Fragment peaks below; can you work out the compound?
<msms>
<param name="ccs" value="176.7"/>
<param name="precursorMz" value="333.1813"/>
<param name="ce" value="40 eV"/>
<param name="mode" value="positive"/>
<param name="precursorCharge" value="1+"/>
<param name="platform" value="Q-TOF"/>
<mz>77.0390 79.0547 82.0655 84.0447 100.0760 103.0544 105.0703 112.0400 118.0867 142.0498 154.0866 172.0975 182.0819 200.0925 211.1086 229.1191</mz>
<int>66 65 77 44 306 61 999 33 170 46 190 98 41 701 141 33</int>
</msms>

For [M+H]+ the neutral molecule weighs 333.1813 - 1.0073 = 332.1740.
A 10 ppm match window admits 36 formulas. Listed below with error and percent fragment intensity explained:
C11H24N8O2S -0.8 ppm, 98%
C18H24N2O4 +1.3 ppm, 100%
C15H25FN2O5 -2.2 ppm, 98%
C13H25ClN6O2 +3.8 ppm, 95%
C15H28N2O4S -8.9 ppm, 98%
Equal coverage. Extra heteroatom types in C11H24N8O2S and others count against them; C18H24N2O4 stands (+1.3 ppm, RDBE 8).
My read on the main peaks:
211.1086 C10H15N2O3+, loss of C8H10O
200.0925 C9H14NO4+, loss of C9H11N
172.0975 C8H14NO3+, loss of C10H11NO
154.0866 C8H12NO2+, loss of C10H13NO2
118.0867 C5H12NO2+, loss of C13H13NO2
105.0703 C8H9+, loss of C10H16N2O4
100.0760 C5H10NO+, loss of C13H15NO3
82.0655 C5H8N+, loss of C13H17NO4
77.0390 C6H5+, loss of C12H20N2O4; phenyl
Candidate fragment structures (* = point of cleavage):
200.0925 *C(=O)CC(*)C(=O)N1CC(O)CC1CO
118.0867 *N1CC(O)CC1CO
105.0703 *C(C)c1ccccc1
77.0390 *c1ccccc1
Verdict: CC(c1ccccc1)N1CC(C(=O)N2CC(O)CC2CO)CC1=O (formula C18H24N2O4).
